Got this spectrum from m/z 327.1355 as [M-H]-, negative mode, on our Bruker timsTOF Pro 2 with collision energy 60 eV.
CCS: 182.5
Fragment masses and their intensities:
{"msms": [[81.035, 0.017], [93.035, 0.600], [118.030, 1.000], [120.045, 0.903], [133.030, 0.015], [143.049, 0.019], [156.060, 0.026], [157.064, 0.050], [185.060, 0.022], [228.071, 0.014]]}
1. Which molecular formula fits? C18H20N2O4
2. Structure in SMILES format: CC1(C)CC(NC(=O)c2ccoc2CC(N)=O)c2ccccc2O1
